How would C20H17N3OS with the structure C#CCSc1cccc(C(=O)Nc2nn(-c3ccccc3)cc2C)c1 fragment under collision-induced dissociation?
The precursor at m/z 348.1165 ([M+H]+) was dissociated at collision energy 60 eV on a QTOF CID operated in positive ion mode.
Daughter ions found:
m/z: 77.0395 Int.: 20 [C6H5+]
m/z: 103.0550 Int.: 20
m/z: 104.0507 Int.: 15 [C7H6N+]
m/z: 108.0036 Int.: 100 [C6H4S+]
m/z: 115.0551 Int.: 8
m/z: 117.0582 Int.: 10
m/z: 128.0515 Int.: 16
m/z: 130.0657 Int.: 15
m/z: 135.9984 Int.: 36
m/z: 137.0060 Int.: 26 [C7H5OS+]
m/z: 142.0536 Int.: 18 [C9H6N2+]
m/z: 147.0272 Int.: 22 [C9H7S+]
m/z: 155.0611 Int.: 24 [C10H7N2+]
m/z: 172.0878 Int.: 11 [C10H10N3+]
m/z: 177.0489 Int.: 8
m/z: 246.1033 Int.: 21 [C16H12N3+]
m/z: 247.1103 Int.: 12
m/z: 258.1035 Int.: 15 [C17H12N3+]
m/z: 290.0753 Int.: 31 [C17H12N3S+]
m/z: 291.0823 Int.: 17
CCS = 189.6
